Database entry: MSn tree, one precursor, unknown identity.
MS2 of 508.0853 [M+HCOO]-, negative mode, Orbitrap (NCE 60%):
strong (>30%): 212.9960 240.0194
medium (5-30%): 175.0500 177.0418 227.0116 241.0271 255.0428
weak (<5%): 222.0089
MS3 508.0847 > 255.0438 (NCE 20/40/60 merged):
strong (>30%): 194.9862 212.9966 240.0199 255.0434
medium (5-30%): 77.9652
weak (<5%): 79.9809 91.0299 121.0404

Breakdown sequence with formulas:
C21H22N3O8S2- -(C11H11NO4S)-> C10H11N2O4S-
Suggest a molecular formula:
C20H21N3O6S2
SMILES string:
COc1ccc(N2C(=O)CCS2(=O)=O)cc1S(=O)(=O)NCCc1c[nH]c2ccccc12
